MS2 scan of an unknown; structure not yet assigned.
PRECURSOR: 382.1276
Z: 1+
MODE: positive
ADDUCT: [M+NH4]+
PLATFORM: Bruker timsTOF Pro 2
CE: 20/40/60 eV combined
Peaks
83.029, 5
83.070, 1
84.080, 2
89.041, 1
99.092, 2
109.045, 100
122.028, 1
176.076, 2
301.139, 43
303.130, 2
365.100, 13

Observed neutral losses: H3N (ammonia from the adduct) to 365.100. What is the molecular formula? C14H21FN2O4S2. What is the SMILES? CCS(=O)(=O)N1CCC(NS(=O)(=O)Cc2ccc(F)cc2)CC1. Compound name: N-[1-(ethanesulfonyl)piperidin-4-yl]-1-(4-fluorophenyl)methanesulfonamide.
